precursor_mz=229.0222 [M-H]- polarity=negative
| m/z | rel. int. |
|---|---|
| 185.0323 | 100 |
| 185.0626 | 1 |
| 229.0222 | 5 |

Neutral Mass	230.0303
Formula	C9H5F3N2O2
Fragments	185.0323 C8H4F3N2-
Neutral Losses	CO2 (carbon dioxide) to 185.0323
Smiles	O=C(O)c1ccc2nc(C(F)(F)F)cn2c1
Name	2-(trifluoromethyl)imidazo[1,2-a]pyridine-6-carboxylic acid
Instrument	Orbitrap ID-X
Collision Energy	20% (normalized)
